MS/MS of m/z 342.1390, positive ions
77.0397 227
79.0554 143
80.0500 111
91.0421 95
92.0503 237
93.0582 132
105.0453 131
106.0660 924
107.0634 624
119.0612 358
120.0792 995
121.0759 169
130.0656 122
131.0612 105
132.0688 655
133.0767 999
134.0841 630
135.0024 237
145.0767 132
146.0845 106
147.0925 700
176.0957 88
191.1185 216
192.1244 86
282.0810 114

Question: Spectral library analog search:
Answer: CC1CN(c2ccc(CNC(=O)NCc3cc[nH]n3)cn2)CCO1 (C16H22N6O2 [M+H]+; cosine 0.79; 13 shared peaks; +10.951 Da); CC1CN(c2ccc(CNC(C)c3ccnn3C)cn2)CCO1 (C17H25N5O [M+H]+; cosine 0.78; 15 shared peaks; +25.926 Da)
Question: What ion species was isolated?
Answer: [M+H]+
Question: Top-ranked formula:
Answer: C17H19N5OS
Question: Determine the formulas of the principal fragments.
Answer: 147.0925 C9H11N2+, 135.0024 C6H3N2S+, 134.0841 C8H10N2+, 133.0767 C8H9N2+, 132.0688 C8H8N2+, 119.0612 C7H7N2+, 92.0503 C6H6N+, 77.0397 C6H5+
Question: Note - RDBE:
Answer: 11
Question: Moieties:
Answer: pyridine, morpholine, thiophene, pyrimidine
Question: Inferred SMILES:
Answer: CC1CN(c2ccc(CNc3ncnc4sccc34)cn2)CCO1
Question: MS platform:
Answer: Bruker timsTOF Pro 2
Question: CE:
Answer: 60 eV
Question: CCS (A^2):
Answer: 188.0
